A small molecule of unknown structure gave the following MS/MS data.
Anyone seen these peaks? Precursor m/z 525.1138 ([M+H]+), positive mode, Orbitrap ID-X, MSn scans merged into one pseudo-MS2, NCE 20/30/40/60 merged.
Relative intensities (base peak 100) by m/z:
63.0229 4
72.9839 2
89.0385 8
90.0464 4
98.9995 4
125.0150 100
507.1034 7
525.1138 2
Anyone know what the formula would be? C23H20ClF3N4O5
Connectivity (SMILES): Cn1c(=O)n(CCCO)c(=O)c2c1nc(Oc1cccc(OC(F)(F)F)c1)n2Cc1ccc(Cl)cc1
